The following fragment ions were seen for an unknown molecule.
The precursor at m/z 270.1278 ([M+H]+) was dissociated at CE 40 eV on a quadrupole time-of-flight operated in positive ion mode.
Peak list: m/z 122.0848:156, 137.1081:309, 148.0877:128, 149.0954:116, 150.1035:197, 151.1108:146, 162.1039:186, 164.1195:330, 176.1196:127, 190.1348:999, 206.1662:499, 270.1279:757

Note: [M+H]+ assumed; M = 270.1278 - 1.0073 = 269.1205 Da.
Searched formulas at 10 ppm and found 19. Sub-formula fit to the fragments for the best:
C7H14F3N7O -2.5 ppm, 84%
C12H19N3O2S +2.7 ppm, 100%
C14H17F2NO2 -8.2 ppm, 58%
C14H20ClNO2 +8.4 ppm, 58%
A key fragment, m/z 206.1662, matches C12H20N3+ derived from C12H19N3O2S and has no counterpart in C7H14F3N7O.
Best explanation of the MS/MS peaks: C12H19N3O2S (+2.7 ppm, RDBE 5).
Here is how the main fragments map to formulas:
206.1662 C12H20N3+, loss of sulfur dioxide (O2S)
190.1348 C11H16N3+, loss of CH4O2S
176.1196 C10H14N3+, loss of C2H6O2S
164.1195 C9H14N3+, loss of C3H6O2S
162.1039 C9H12N3+, loss of C3H8O2S
150.1035 C8H12N3+, loss of C4H8O2S
148.0877 C8H10N3+, loss of C4H10O2S
122.0848 C7H10N2+, loss of C5H10NO2S
Likely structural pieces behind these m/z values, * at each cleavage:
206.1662 *CCCN(CC*)c1cc(C(C)C)ncn1
122.0848 *c1cc(C(C)C)ncn1
The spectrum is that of 4-[6-(propan-2-yl)pyrimidin-4-yl]-1lambda6,4-thiazepane-1,1-dione, C12H19N3O2S, SMILES CC(C)c1cc(N2CCCS(=O)(=O)CC2)ncn1.
